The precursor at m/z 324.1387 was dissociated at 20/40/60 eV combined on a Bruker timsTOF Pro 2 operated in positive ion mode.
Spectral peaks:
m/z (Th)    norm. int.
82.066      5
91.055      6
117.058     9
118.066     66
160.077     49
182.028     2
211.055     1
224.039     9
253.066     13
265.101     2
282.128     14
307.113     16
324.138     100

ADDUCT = [M+H]+
PRECURSOR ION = C15H22N3O3S+
DIAGNOSTIC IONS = 91.055 = benzyl/tropylium
FORMULA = C15H21N3O3S
RDBE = 7
GROUPS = amide; primary amine; sulfonamide; benzene ring; pyrrolidine
SMILES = CC(=O)N1CCc2ccc(S(=O)(=O)N3CCC(CN)C3)cc21
